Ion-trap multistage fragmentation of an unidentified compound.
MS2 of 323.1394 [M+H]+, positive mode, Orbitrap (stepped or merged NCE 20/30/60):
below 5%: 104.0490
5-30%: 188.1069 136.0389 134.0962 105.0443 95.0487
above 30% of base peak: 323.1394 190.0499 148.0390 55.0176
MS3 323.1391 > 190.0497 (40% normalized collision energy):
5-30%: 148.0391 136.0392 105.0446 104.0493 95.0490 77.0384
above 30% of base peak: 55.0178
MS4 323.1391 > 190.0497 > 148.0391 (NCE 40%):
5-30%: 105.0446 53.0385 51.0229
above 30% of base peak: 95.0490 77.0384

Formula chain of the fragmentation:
C19H19N2O3+ -(C9H11N)-> C10H8NO3+ -(C2H2O)-> C8H6NO2+
Question: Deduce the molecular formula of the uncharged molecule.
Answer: C19H18N2O3
Question: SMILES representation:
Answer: O=C(CCn1c(=O)oc2ccccc21)N1CCc2ccccc2C1
